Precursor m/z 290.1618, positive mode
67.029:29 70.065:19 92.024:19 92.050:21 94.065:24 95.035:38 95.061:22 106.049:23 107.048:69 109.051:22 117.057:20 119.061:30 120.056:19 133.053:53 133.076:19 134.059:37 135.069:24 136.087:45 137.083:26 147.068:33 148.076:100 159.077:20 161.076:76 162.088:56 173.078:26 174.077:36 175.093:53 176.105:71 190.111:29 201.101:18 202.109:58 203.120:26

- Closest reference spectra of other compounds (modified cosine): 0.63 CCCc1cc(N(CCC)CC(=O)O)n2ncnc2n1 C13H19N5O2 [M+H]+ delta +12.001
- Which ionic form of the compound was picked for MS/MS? [M+H]+
- Neutral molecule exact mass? 289.1539
- Which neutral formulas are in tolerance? C14H19N5O2 (+2.2 ppm), C12H24N3O3P (-3.5 ppm), C9H20ClN9 (+5.2 ppm), C13H23NO6 (+6.9 ppm); 12 CHNOPSFCl formulas within 10 ppm
- Top-ranked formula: C14H19N5O2
- Putative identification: methyl 1-{5-propyl-[1,2,4]triazolo[1,5-a]pyrimidin-7-yl}pyrrolidine-2-carboxylate
- Translate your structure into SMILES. CCCc1cc(N2CCCC2C(=O)OC)n2ncnc2n1
- Instrument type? Bruker timsTOF Pro 2
- Energy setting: 60 eV
- CCS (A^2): 166.5
